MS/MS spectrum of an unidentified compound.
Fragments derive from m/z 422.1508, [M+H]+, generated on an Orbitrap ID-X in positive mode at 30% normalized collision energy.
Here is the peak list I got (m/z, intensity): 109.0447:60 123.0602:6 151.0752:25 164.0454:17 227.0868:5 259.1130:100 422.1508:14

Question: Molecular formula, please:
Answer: C23H20FN3O4
Question: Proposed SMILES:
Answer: COc1cc(Cn2c(=O)n(Cc3ccc(F)cc3)c(=O)c3ncccc32)cc(OC)c1
